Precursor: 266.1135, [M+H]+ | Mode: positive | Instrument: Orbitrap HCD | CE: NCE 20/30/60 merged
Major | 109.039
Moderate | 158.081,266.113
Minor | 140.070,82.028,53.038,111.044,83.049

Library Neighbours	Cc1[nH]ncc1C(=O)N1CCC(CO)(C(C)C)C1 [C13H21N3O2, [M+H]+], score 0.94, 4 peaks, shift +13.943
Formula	C12H15N3O4
Fragments	158.081 C7H12NO3+; 140.070 C7H10NO2+; 109.039 C5H5N2O+; 82.028 C4H4NO+
Smiles	Cc1[nH]ncc1C(=O)N1CC2COCC2(C(=O)O)C1
